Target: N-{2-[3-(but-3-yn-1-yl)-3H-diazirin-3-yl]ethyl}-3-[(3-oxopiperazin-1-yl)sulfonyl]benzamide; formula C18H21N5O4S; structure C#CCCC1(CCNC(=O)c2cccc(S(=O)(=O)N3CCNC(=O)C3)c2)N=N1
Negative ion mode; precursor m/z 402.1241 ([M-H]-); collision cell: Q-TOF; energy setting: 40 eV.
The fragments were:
moderate: 77.040 [C6H5-] 102.034 [C7H4N-] 107.060 [C6H7N2-] 119.049 [C8H7O-] 119.061 [C7H7N2-] 132.046 [C8H6NO-] 136.043 172.077 196.006 [C8H6NO3S-] 212.107 276.067 276.072 [C14H14NO3S-]
intense: 120.046 [C7H6NO-] 141.001 [C6H5O2S-] 163.018 [C4H7N2O3S-] 184.007 [C7H6NO3S-]
